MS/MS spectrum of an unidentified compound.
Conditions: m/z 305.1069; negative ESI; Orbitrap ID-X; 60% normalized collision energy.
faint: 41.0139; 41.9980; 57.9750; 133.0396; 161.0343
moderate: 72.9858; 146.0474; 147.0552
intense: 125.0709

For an [M-H]- ion, the uncharged species has mass 305.1069 + 1.0073 = 306.1142 Da.
Filtering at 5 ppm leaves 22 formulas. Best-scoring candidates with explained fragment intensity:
C16H19ClN2O2 +2.2 ppm, 93%
C15H19N2O3P +2.8 ppm, 93%
C14H18N4O2S -2.8 ppm, 100%
C14H15FN4O3 +4.4 ppm, 93%
m/z 57.9750: CNS- (C14H18N4O2S); unassigned (C16H19ClN2O2).
C14H18N4O2S accounts for the largest share of fragment intensity and is selected (-2.8 ppm, RDBE 8).
Interpreting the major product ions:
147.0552 C8H7N2O-, loss of C6H10N2OS
146.0474 C8H6N2O-, loss of C6H11N2OS
72.9858 CHN2S-, loss of C13H16N2O2
57.9750 CNS-, loss of C13H17N3O2
Give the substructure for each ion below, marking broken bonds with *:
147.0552 *n1c(C)cc(C)c(C#N)c1=O
146.0474 *n1c(C)cc(C)c(C#N)c1=O
72.9858 *NC(=S)N*
The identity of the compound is Cc1cc(C)n(NC(=S)NC(=O)CC(C)C)c(=O)c1C#N, formula C14H18N4O2S.
